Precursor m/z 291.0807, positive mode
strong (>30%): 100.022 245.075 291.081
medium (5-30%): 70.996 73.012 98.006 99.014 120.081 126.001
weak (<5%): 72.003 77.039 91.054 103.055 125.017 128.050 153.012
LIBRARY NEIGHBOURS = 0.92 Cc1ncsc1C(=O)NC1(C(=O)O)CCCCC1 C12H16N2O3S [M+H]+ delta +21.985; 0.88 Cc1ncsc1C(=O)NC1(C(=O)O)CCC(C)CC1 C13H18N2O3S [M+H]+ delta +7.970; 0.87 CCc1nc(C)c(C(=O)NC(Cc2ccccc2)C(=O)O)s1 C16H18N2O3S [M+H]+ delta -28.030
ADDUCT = [M+H]+
CANDIDATE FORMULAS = C14H14N2O3S (+3.1 ppm), C12H16F2N2S2 (+3.9 ppm), C10H18F3O2PS (+5.9 ppm), C9H15ClN6OS (+6.1 ppm); 54 CHNOPSFCl formulas within 10 ppm
FORMULA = C14H14N2O3S
PRECURSOR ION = C14H15N2O3S+
FRAGMENTS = 245.075 C13H13N2OS+, 126.001 C5H4NOS+, 100.022 C4H6NS+
SMILES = Cc1ncsc1C(=O)NC(Cc1ccccc1)C(=O)O
INSTRUMENT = Bruker timsTOF Pro 2
COLLISION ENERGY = stepped 20/40/60 eV
CCS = 166.9
